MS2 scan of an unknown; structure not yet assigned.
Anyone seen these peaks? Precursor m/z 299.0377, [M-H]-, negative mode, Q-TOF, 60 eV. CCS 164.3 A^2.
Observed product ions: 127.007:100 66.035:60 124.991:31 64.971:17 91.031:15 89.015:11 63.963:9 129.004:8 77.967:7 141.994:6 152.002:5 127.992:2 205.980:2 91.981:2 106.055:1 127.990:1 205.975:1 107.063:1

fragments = 127.007 C5H4ClN2-; 124.991 C5H2ClN2-; 91.031 C5H3N2-; 66.035 C4H4N-; 64.971 HO2S-
formula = C11H13ClN4O2S
rdbe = 7
smiles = Nc1ncc(Cl)cc1S(=O)(=O)NCCn1cccc1
name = 2-amino-5-chloro-N-[2-(1H-pyrrol-1-yl)ethyl]pyridine-3-sulfonamide
